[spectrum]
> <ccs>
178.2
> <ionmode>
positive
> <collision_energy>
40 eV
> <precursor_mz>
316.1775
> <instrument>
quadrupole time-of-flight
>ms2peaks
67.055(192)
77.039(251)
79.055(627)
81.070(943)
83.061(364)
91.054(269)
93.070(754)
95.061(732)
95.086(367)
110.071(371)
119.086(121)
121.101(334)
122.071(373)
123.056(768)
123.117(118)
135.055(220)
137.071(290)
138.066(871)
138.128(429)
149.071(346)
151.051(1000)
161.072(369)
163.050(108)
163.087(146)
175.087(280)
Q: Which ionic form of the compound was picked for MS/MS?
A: [M+H]+
Q: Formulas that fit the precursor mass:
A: C16H21N5O2 (+2.2 ppm), C12H26FNO7 (+2.8 ppm), C14H26N3O3P (-3.0 ppm), C9H26N5O5P (+9.7 ppm); 24 CHNOPSFCl formulas within 10 ppm
Q: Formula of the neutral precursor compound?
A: C16H21N5O2
Q: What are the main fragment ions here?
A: 138.128 C9H16N+; 95.086 C7H11+; 93.070 C7H9+; 81.070 C6H9+; 79.055 C6H7+
Q: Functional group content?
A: amide
Q: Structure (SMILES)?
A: Cc1cn2nnc(C(=O)NC(C)C3CC4CCC3C4)c2c(=O)[nH]1
